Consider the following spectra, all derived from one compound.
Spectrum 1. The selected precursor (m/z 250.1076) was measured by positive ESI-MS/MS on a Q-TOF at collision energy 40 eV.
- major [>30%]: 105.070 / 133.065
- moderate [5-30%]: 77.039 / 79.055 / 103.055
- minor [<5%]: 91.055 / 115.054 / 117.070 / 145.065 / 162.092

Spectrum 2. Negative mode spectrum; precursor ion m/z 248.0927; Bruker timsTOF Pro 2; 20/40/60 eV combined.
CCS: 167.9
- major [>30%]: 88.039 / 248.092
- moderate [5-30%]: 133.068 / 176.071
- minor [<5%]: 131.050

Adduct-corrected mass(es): 249.1003 from 250.1076 as [M+H]+, 249.1000 from 248.0927 as [M-H]-.
1. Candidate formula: C13H15NO4
2. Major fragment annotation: from the [M+H]+ precursor, 133.065 C9H9O+, 105.070 C8H9+, 103.055 C8H7+, 79.055 C6H7+, 77.039 C6H5+
3. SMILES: O1CCC(C(=O)NCCC(=O)O)c2ccccc21
